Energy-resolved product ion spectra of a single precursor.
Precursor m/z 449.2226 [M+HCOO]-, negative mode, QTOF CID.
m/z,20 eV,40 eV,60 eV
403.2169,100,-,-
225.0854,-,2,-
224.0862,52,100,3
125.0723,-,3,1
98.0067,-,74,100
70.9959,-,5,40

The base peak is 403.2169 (C21H31N4O2S-) when the collision energy is low and 98.0067 (C4H4NS-) when it is high.
fragments: 403.2169 C21H31N4O2S-, 224.0862 C10H14N3OS-, 98.0067 C4H4NS-
formula: C21H32N4O2S
smiles: Cc1ncsc1C(=O)NC1CCN(C(=O)NC2CCC3CCCCC3C2)CC1
